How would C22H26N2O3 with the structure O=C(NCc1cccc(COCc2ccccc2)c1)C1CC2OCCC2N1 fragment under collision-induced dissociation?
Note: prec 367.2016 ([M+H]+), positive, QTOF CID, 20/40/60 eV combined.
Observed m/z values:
77.039|10
79.055|8
91.054|24
94.065|80
103.055|7
105.070|85
110.061|20
112.076|100
122.097|13
177.103|5
202.123|24
214.123|7
228.139|10
242.118|14
259.145|38
367.202|43
